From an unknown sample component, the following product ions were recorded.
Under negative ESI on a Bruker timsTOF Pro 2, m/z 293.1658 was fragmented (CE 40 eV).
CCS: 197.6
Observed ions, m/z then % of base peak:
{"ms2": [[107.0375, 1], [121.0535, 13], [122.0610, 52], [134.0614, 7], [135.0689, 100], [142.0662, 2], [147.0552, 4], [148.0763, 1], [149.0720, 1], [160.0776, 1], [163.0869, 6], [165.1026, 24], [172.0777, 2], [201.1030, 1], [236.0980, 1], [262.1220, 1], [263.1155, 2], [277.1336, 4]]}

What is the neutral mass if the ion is [M-H]-? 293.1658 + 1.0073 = 294.1731 Da.
Exam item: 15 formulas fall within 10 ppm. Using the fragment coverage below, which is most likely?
C19H22N2O -0.5 ppm, 99%
C9H20F2N8O +0.9 ppm, 92%
C16H23FN2O2 -4.4 ppm, 99%
C12H19FN8 +4.8 ppm, 89%
Tied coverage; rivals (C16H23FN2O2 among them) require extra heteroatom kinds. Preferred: C19H22N2O, -0.5 ppm, RDBE 10.
What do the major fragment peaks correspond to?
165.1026 C9H13N2O-, loss of C10H8
135.0689 C8H9NO-, loss of C11H12N
134.0614 C8H8NO-, loss of C11H13N
122.0610 C7H8NO-, loss of C12H13N
121.0535 C7H7NO-, loss of C12H14N
Possible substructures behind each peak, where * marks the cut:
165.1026 *NCc1ncc(C)c(OC)c1C
135.0689 *c1ncc(C)c(OC)c1C
134.0614 *c1ncc(C)c(OC)c1C
Taken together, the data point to C#CCC(NCc1ncc(C)c(OC)c1C)c1ccccc1 (C19H22N2O).
